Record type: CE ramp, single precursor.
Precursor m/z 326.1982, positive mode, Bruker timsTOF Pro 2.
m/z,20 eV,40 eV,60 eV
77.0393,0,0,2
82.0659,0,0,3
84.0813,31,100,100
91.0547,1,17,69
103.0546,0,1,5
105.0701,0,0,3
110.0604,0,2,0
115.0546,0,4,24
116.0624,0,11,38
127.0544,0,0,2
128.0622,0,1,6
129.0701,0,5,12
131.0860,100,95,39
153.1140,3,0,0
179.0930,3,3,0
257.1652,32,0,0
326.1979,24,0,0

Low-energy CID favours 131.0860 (C10H11+), whereas high-energy CID favours 84.0813 (C5H10N+).
Ionization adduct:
[M+H]+
Annotate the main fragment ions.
257.1652 C16H21N2O+, 131.0860 C10H11+, 129.0701 C10H9+, 116.0624 C9H8+, 115.0546 C9H7+, 91.0547 C7H7+, 84.0813 C5H10N+
Empirical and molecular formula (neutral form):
C18H23N5O
Q: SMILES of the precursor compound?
n1(C2CCCN(C(=O)NCc3ccc(C4CC4)cc3)C2)cncn1
